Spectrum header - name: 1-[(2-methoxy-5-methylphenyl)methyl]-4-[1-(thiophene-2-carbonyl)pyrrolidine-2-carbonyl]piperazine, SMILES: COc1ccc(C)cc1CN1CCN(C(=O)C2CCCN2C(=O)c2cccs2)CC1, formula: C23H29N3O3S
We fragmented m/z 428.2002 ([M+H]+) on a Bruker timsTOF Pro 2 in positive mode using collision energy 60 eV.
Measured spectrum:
135.0809 25 C9H11O+
110.9901 62 C5H3OS+
107.0859 6 C8H11+
105.0701 100 C8H9+
103.0544 12 C8H7+
91.0542 2 C7H7+
79.0541 17 C6H7+
77.0386 12 C6H5+
Ion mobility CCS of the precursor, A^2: 197.2
